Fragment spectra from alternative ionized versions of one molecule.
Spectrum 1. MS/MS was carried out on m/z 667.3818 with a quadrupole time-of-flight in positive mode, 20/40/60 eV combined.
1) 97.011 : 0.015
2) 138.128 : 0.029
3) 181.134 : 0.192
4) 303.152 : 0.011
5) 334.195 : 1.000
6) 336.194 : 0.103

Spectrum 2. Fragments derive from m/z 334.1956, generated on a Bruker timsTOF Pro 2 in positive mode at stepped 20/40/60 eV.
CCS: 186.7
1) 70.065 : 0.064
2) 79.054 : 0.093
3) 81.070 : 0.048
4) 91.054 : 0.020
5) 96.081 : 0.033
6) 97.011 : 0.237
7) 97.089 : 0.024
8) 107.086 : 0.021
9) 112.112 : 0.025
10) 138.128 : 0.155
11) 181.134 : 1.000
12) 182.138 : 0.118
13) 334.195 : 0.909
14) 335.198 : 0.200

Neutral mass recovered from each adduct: 333.1873 from 667.3818 as [2M+H]+; 333.1883 from 334.1956 as [M+H]+.
Q: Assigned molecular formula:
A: C18H27N3OS
Q: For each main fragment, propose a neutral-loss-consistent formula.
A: from the [M+H]+ precursor, 181.134 C10H17N2O+; 138.128 C9H16N+; 97.011 C5H5S+; 79.054 C6H7+; 70.065 C4H8N+
Q: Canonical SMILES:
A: C1CC2CC(NC(=O)N(Cc3cccs3)C3CC3)CC(C1)N2C
Q: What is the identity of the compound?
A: 3-cyclopropyl-1-{9-methyl-9-azabicyclo[3.3.1]nonan-3-yl}-3-[(thiophen-2-yl)methyl]urea
